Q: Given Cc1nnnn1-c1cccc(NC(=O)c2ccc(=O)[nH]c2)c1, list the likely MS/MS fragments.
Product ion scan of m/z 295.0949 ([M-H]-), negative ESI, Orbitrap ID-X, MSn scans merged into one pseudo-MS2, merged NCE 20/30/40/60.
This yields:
abundant (> 30 %): 94.030 [C5H4NO-] 146.072 158.036 172.052 | less abundant (5–30 %): 41.003 41.998 [CNO-] 145.065 295.094 [C14H11N6O2-]
